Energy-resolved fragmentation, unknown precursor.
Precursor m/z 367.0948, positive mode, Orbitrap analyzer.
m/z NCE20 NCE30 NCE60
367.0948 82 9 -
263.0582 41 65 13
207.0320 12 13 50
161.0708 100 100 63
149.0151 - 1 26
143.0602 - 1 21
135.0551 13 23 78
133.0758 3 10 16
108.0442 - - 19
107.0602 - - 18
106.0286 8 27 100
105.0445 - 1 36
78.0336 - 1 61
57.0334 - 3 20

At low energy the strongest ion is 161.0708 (C9H9N2O+), but at high energy 106.0286 (C6H4NO+) outgrows it.
{"adduct": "[M+H]+", "fragments": "207.0320 C10H8ClN2O+, 161.0708 C9H9N2O+, 143.0602 C9H7N2+, 135.0551 C7H7N2O+, 133.0758 C8H9N2+, 108.0442 C6H6NO+, 107.0602 C6H7N2+, 106.0286 C6H4NO+", "formula": "C19H15ClN4O2", "smiles": "O=C(c1cccnc1)N1CC(n2nc(-c3ccc(Cl)cc3)ccc2=O)C1"}
